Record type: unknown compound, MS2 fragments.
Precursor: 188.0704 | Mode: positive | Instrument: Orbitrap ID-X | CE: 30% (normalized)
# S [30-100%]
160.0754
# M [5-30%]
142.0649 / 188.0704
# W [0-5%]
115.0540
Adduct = [M+H]+
Neutral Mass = 187.0633
Precursor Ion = C11H10NO2+
Fragments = 160.0754 C10H10NO+; 142.0649 C10H8N+
Neutral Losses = CO (carbon monoxide) to 160.0754, CH2O2 (formic acid (or H2O + CO)) to 142.0649
Formula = C11H9NO2
Rdbe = 8
Class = Quinolines and derivatives
Groups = carboxylic acid, benzene ring, pyridine
Smiles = Cc1cc(C(=O)O)nc2ccccc12
